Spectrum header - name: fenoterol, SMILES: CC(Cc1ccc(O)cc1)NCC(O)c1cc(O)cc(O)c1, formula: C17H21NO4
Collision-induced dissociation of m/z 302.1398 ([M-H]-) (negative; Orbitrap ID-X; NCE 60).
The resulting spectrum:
BEGIN PEAKS
41.0029 (14) <C2HO->
69.0341 (34) <C4H5O->
93.0341 (16) <C6H5O->
95.0498 (16) <C6H7O->
97.0290 (100)
109.0291 (21) <C6H5O2->
121.0290 (12) <C7H5O2->
137.0239 (64) <C7H5O3->
END PEAKS
